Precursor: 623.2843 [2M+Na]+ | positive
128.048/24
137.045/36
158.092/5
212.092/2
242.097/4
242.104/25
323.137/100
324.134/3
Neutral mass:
300.1474
What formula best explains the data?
C17H20N2O3
What's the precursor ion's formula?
C34H40N4NaO6+
Fragment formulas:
323.137 C17H20N2NaO3+, 128.048 C7H7NNa+
What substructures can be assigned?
amide; aniline nitrogen; benzene ring; morpholine; furan
Structure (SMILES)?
O=C(CN(Cc1ccco1)c1ccccc1)N1CCOCC1
Which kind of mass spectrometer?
Bruker timsTOF Pro 2
Energy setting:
60 eV
CCS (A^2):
235.5
